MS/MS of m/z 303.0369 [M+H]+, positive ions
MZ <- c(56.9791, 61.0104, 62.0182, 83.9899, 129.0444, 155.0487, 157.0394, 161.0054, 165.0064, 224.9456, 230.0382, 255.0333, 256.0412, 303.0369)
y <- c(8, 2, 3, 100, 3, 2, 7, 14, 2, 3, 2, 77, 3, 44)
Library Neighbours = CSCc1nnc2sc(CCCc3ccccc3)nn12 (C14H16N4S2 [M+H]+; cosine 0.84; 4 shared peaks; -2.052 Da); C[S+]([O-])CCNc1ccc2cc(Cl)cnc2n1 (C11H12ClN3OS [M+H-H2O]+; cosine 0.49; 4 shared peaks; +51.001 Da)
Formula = C13H10N4OS2
Fragments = 255.0333 C12H7N4OS+
Smiles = c1cccc2oc(-c3nn4c(CSC)nnc4s3)cc12
Instrument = Orbitrap ID-X
Collision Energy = merged NCE 20/30/60
